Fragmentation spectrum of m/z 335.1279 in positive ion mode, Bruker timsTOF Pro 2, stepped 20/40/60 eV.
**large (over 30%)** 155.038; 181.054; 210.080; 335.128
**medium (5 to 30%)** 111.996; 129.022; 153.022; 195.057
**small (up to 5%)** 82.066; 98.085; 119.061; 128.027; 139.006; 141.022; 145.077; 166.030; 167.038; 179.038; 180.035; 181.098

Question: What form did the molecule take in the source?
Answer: [M+H]+
Question: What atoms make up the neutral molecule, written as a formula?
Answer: C16H19ClN4O2
Question: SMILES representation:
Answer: C(c1noc2c1COCC2)N1CCN(c2ncccc2Cl)CC1
